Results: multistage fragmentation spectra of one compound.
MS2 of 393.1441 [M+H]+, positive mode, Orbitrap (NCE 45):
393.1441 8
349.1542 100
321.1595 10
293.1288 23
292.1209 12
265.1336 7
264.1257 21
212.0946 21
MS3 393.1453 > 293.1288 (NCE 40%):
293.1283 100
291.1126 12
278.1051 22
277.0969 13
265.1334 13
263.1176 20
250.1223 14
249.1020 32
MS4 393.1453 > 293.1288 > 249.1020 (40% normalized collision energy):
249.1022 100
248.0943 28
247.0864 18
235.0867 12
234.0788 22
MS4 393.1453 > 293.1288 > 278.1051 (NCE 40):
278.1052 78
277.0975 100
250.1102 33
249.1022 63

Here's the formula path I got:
C22H21N2O5+ -(C4H4O3)-> C18H17N2O2+ -(C2H4O)-> C16H13N2O+
C22H21N2O5+ -(C4H4O3)-> C18H17N2O2+ -(CH3)-> C17H14N2O2+
- What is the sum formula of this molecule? C22H20N2O5
- Assign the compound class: Camptothecins
- Identify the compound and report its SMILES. CCc1c2c(nc3ccc(O)cc13)-c1cc3c(c(=O)n1C2)COC(=O)C3(O)CC
- Identify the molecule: 7-Ethyl-10-hydroxycamptothecin
